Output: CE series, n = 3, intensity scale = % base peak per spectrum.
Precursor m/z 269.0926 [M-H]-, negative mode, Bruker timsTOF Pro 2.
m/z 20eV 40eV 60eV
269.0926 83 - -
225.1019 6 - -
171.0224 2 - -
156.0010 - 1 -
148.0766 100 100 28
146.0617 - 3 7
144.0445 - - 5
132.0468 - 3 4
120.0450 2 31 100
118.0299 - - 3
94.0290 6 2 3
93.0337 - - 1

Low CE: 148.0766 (C9H10NO-) most intense. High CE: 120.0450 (C7H6NO-) most intense.
formula: C15H14N2O3
smiles: c1cnc(C(=O)N2CCCc3cccc(O)c32)c(O)c1
